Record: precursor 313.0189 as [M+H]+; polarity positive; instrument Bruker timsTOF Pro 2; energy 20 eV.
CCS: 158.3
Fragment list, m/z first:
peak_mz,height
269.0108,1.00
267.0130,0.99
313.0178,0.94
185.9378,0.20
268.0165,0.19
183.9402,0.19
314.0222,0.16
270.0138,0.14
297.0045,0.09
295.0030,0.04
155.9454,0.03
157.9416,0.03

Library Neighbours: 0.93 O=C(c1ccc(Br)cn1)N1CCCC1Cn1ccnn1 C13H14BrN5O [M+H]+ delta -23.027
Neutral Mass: 312.0110
Formula: C12H13BrN2O3
Fragments: 267.0130 C11H12BrN2O+; 183.9402 C6H3BrNO+; 155.9454 C5H3BrN+
Neutral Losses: CH2O2 (formic acid (or H2O + CO)) to 267.0130
Groups: carboxylic acid; amide; pyridine; pyrrolidine; aryl bromide
Smiles: CC1(C(=O)O)CCN(C(=O)c2ccc(Br)cn2)C1
